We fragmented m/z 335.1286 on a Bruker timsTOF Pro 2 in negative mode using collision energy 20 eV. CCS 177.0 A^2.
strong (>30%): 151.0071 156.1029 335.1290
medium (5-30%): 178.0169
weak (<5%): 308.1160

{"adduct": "[M-H]-", "neutral_mass": "336.1353", "candidate_formulas": "C16H21ClN4O2 (+1.7 ppm), C8H19F3N6O5 (-3.1 ppm), C9H23F2N4O5P (-4.6 ppm), C9H15F3N10O (-7.0 ppm); 63 CHNOPSFCl formulas within 10 ppm", "formula": "C16H21ClN4O2", "smiles": "CCC(NC(=O)c1cc(Cl)ccc1-n1cncn1)C(O)C(C)C"}
